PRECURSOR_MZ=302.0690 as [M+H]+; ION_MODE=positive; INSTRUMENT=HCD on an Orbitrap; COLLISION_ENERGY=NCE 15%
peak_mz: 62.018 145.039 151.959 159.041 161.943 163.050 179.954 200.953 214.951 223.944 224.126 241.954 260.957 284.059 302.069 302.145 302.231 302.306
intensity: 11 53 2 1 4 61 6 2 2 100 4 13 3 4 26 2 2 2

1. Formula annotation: C15H12ClN3O2
